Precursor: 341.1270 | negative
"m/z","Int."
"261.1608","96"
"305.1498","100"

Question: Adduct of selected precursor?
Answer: [M+Cl]-
Question: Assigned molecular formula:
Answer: C16H22N2O4
Question: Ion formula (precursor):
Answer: C16H22ClN2O4-
Question: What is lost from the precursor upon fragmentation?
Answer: ClH (hydrogen chloride) to 305.1498
Question: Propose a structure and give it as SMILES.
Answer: CC1(C)CCN(CC(=O)N2CCc3occc3C2C(=O)O)C1
Question: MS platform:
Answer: Bruker timsTOF Pro 2
Question: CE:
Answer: 20 eV
Question: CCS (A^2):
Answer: 173.3
